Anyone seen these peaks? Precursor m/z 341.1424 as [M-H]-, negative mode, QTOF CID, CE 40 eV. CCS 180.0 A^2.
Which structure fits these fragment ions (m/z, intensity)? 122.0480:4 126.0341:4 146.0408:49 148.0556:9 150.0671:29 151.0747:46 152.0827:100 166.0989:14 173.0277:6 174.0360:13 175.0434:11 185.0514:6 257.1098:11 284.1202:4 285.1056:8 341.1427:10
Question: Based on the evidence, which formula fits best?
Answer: C18H19FN4O2
Question: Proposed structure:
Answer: Cc1noc(C2CCN(C(=O)Cc3c[nH]c4cc(F)ccc34)CC2)n1
Question: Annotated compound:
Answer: 2-(6-fluoro-1H-indol-3-yl)-1-[4-(3-methyl-1,2,4-oxadiazol-5-yl)piperidin-1-yl]ethan-1-one
